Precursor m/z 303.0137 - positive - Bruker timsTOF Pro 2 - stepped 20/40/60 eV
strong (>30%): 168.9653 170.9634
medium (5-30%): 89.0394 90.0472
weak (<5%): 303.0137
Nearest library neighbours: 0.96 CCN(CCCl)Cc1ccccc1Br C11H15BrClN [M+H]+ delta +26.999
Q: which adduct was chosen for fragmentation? [M+H]+
What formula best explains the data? C14H11BrN2O
Assigned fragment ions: 168.9653 C7H6Br+, 90.0472 C7H6+, 89.0394 C7H5+
Interpret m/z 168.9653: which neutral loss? C7H6N2O
Assigned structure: N#Cc1c(C)ccn(Cc2ccccc2Br)c1=O
